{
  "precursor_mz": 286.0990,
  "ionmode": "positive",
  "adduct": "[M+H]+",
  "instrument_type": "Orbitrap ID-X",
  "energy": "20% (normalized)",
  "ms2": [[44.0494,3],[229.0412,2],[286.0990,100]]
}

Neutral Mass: 285.0920
Formula: C17H16ClNO
Precursor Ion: C17H17ClNO+
Rdbe: 10
Class: Organoheterocyclic compounds > Benzoxepines > Dibenzoxepines
Groups: tertiary amine; benzene ring; pyrrolidine; aryl chloride
Smiles: c1cccc2c1Oc1ccc(Cl)cc1C1CN(C)CC21
Name: Asenapine
